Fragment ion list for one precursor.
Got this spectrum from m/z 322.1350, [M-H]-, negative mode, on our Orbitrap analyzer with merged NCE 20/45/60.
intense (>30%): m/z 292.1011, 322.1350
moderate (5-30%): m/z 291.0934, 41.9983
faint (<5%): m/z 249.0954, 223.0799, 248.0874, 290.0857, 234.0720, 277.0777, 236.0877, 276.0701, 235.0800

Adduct [M-H]- -> M = 322.1350 + 1.0073 = 323.1423 Da
My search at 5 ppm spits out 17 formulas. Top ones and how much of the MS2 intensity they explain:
C11H19F6N3O -3.0 ppm, 100%
C12H26N3O3PS -3.0 ppm, 100%
C19H18FN3O -3.4 ppm, 100%
C19H18FN3O and C11H19F6N3O explain the fragments about equally well. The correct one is C19H18FN3O (-3.4 ppm, RDBE 12).
Assign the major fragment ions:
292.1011 C18H13FN2O-, loss of CH4N
291.0934 C18H12FN2O-, loss of methylamine (CH5N)
249.0954 C17H12FN-, loss of C2H5N2O
41.9983 CNO-, loss of C18H17FN2; cyanate
Cleavage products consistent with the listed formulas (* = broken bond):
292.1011 *Cc1ccc(-c2[nH]c3cc(F)cc4c3c2CCNC4=O)cc1
291.0934 *Cc1ccc(-c2[nH]c3cc(F)cc4c3c2CCNC4=O)cc1
Chemical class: Indoles and derivatives / Indoles
We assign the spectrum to Rucaparib, formula C19H18FN3O, SMILES CNCc1ccc(-c2[nH]c3cc(F)cc4c3c2CCNC4=O)cc1.
